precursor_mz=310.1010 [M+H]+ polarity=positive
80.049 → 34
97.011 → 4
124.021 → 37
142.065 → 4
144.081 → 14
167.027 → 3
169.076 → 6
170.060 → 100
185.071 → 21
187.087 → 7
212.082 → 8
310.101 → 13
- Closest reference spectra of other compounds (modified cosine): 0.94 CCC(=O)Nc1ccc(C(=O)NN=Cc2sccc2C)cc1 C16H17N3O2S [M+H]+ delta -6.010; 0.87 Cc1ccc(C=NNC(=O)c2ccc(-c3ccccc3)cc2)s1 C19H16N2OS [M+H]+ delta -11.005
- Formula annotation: C17H15N3OS
- Composition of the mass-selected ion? C17H16N3OS+
- Identify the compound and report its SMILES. c1(-n2cccc2)ccc(C(=O)NN=Cc2sccc2C)cc1
- MS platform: Orbitrap ID-X
- Which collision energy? NCE 30%
